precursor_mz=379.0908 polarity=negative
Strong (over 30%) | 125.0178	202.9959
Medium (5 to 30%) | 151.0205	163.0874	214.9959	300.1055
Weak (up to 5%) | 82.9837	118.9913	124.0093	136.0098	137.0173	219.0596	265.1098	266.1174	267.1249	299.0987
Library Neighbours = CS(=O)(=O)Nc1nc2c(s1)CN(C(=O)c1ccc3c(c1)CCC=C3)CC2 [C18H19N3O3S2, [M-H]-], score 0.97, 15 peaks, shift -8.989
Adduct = [M-H]-
Formula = C16H20N4O3S2
Precursor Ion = C16H19N4O3S2-
Fragments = 300.1055 C15H16N4OS-, 299.0987 C15H15N4OS-, 163.0874 C9H11N2O-, 136.0098 C6H4N2S-, 125.0178 C5H5N2S-
Smiles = CN(C)c1cccc(C(=O)N2CCc3nc(NS(C)(=O)=O)sc3C2)c1
Instrument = Bruker timsTOF Pro 2
Collision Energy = 40 eV
Ccs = 191.0
